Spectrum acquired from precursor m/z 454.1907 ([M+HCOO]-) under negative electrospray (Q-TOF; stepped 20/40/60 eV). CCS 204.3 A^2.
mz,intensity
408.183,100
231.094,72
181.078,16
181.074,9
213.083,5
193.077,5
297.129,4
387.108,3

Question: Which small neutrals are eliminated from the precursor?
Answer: CH2O2 (formic acid from the adduct) to 408.183
Question: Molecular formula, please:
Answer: C22H24FN5O2
Question: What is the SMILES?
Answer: Fc1ccccc1-n1cc(C2OCCC2C(=O)NCc2ccc(N(C)C)nc2)cn1
